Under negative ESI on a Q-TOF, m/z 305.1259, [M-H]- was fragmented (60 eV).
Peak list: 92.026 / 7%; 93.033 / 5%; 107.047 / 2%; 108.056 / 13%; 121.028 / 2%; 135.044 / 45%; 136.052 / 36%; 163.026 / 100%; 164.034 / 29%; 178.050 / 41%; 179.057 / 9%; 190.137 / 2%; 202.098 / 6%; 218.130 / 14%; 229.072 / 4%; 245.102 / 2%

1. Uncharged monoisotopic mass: 306.1328
2. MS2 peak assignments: 229.072 C11H9N4O2-; 179.057 C7H7N4O2-; 163.026 C6H3N4O2-; 93.033 C6H5O-
3. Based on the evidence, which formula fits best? C14H18N4O4
4. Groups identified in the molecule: carboxylic acid; imidazole; pyrimidine
5. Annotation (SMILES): Cn1c(=O)[nH]c(=O)c2[nH]c(CC3(CC(=O)O)CCCC3)nc21
